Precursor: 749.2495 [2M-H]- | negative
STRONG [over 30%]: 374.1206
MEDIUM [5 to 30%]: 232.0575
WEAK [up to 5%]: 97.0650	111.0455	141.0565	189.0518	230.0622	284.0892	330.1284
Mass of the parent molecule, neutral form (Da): 375.1282
Which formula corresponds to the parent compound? C20H19F2NO4
Write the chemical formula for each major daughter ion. 374.1206 C20H18F2NO4-, 232.0575 C13H8F2NO-
Identify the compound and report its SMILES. O=C(O)CC1(NC(=O)c2ccc(-c3ccc(F)cc3)cc2F)CCOCC1
Instrument: Bruker timsTOF Pro 2
Collision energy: 60 eV
Collision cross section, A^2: 260.5
